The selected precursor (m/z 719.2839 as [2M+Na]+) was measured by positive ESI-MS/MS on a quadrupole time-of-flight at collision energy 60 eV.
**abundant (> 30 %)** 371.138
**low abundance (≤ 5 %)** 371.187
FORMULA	C21H20N2O3
FRAGMENTS	371.138 C21H20N2NaO3+
